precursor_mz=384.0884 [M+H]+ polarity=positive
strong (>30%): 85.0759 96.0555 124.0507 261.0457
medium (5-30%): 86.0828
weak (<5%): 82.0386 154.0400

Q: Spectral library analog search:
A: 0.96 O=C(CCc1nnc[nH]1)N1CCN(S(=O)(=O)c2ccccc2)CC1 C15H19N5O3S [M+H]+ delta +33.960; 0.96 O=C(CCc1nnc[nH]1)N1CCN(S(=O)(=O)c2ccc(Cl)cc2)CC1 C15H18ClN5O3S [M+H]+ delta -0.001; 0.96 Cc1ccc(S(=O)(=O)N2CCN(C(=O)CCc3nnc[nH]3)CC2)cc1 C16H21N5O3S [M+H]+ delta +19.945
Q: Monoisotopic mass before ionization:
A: 383.0819
Q: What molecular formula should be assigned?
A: C15H18ClN5O3S
Q: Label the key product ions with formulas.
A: 261.0457 C10H14ClN2O2S+; 124.0507 C5H6N3O+; 96.0555 C4H6N3+; 86.0828 C4H10N2+; 85.0759 C4H9N2+
Q: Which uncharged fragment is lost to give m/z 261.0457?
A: C5H5N3O
Q: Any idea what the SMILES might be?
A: O=C(CCc1nnc[nH]1)N1CCN(S(=O)(=O)c2ccccc2Cl)CC1
Q: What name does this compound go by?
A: 1-[4-(2-chlorobenzenesulfonyl)piperazin-1-yl]-3-(4H-1,2,4-triazol-3-yl)propan-1-one
Q: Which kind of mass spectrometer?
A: Bruker timsTOF Pro 2
Q: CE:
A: 40 eV
Q: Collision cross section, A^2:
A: 178.3
